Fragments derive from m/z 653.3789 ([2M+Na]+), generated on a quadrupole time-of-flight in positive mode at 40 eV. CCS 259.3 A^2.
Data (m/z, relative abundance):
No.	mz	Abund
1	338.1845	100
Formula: C18H25N3O2
